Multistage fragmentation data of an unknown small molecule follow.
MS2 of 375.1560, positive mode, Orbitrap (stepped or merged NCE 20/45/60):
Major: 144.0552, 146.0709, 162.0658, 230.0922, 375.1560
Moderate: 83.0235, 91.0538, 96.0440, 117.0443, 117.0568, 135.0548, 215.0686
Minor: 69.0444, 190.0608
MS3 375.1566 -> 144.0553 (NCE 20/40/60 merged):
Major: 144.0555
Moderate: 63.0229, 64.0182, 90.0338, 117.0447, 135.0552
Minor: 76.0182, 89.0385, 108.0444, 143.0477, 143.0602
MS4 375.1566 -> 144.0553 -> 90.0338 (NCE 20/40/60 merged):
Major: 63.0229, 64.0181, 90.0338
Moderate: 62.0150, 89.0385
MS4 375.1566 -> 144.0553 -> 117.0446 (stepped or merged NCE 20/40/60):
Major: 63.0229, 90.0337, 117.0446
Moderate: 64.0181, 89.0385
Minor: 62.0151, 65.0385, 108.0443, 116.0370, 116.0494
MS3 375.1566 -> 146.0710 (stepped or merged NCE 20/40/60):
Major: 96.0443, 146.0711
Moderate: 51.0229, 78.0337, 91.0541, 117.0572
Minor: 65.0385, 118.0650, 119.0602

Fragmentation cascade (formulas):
C20H19N6O2+ -(C12H13N3O2)-> C8H6N3+ -(C2H2N2)-> C6H4N+
C20H19N6O2+ -(C12H13N3O2)-> C8H6N3+ -(CHN)-> C7H5N2+
C20H19N6O2+ -(C12H11N3O2)-> C8H8N3+
{"adduct": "[M+H]+", "formula": "C20H18N6O2", "smiles": "COc1cccc(-c2cc(NC(=O)c3cccc(-n4cccn4)n3)n(C)n2)c1"}
